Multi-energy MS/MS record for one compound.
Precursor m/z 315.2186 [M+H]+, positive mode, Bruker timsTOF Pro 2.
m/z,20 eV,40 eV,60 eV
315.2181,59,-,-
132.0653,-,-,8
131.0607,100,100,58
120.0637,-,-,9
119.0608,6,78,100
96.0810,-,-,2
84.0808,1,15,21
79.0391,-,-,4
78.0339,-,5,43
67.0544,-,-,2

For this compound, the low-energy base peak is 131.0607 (C8H7N2+) and the high-energy base peak is 119.0608 (C7H7N2+).
Peak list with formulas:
131.0607 C8H7N2+; 119.0608 C7H7N2+; 84.0808 C5H10N+
What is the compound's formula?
C18H26N4O
Report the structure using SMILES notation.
CC(C)CNC(=O)C1(NCc2cnc3ccccn23)CCCC1
